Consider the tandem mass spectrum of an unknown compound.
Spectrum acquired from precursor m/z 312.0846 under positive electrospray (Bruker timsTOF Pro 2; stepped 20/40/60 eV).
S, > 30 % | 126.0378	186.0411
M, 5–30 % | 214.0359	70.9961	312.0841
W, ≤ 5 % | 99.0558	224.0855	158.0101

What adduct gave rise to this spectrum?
[M+H]+
Assigned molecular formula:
C13H17N3O2S2
Detected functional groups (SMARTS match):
amide; thioether; thiazole
Substance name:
2-{[(2-ethyl-1,3-thiazol-4-yl)methyl]sulfanyl}-N-(3-methyl-1,2-oxazol-5-yl)propanamide
Output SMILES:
CC(SCc1csc(CC)n1)C(=O)Nc1cc(C)no1
